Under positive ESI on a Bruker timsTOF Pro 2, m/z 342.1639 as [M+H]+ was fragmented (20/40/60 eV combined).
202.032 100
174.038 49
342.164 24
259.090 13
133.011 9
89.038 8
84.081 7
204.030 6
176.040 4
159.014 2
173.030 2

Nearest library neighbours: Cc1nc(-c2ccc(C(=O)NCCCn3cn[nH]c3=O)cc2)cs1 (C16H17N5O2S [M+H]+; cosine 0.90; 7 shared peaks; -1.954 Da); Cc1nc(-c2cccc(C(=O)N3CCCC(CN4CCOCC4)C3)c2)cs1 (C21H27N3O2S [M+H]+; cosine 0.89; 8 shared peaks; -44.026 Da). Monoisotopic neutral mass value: 341.1562. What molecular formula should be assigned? C19H23N3OS. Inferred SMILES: C1CNCCC1N(C(=O)c1ccc(-c2csc(C)n2)cc1)C1CC1.
